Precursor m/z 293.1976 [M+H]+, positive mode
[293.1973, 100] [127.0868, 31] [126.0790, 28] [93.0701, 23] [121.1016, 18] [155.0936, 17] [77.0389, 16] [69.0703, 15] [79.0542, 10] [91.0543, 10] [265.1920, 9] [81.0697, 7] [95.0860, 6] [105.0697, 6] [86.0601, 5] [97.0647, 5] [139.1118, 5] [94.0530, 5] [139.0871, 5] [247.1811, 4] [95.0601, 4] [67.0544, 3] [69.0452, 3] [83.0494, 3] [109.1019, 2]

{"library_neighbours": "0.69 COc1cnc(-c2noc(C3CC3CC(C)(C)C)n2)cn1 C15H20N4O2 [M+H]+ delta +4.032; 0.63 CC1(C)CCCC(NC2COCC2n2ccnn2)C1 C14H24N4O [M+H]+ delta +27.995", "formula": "C15H24N4O2", "smiles": "CC1(C)CC2(CO1)CC(NC1COCC1n1ccnn1)C2", "instrument": "Bruker timsTOF Pro 2", "collision_energy": "stepped 20/40/60 eV", "ccs": "173.9"}
